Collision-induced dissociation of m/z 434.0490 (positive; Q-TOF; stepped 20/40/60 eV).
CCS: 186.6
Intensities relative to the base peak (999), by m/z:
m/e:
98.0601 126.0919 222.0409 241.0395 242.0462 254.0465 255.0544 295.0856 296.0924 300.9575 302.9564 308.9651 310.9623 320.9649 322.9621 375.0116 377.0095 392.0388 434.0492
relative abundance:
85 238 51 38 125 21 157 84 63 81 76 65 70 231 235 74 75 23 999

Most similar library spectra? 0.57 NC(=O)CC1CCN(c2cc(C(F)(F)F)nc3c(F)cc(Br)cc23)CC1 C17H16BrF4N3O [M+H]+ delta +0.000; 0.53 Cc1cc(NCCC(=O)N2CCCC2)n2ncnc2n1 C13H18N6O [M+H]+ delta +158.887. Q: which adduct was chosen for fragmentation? [M+H]+. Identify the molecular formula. C17H16BrF4N3O. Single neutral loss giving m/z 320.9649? C6H11NO. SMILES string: FC(F)(F)c1cc(N2CCC(NC(C)=O)CC2)c2cc(Br)cc(F)c2n1.
